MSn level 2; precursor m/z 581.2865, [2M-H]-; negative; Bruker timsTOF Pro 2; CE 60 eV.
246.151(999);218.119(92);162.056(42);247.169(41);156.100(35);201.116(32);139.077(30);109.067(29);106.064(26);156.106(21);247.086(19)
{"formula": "C16H21NO4", "fragments": "246.151 C15H20NO2-; 139.077 C8H11O2-", "groups": "carboxylic acid; amide; benzene ring", "smiles": "Cc1ccc(NC(=O)C2OCCC2C(C)C)cc1C(=O)O"}
